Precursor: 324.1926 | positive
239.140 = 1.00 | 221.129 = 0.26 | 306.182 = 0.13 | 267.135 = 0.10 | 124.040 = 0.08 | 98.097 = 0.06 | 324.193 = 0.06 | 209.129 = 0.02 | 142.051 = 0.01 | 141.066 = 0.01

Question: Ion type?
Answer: [M+H]+
Question: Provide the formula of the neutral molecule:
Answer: C16H25N3O4
Question: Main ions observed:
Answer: 306.182 C16H24N3O3+; 267.135 C13H19N2O4+; 239.140 C12H19N2O3+; 221.129 C12H17N2O2+; 124.040 C6H6NO2+
Question: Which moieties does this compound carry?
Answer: amide; alcohol
Question: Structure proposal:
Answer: CCCCC(NC(=O)c1nc(C)oc1C)C(O)C(=O)NC1CC1
Question: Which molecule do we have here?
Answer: N-cyclopropyl-3-[(2,5-dimethyl-1,3-oxazol-4-yl)formamido]-2-hydroxyheptanamide
Question: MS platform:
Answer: Bruker timsTOF Pro 2
Question: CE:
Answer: 20 eV
Question: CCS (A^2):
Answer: 182.1
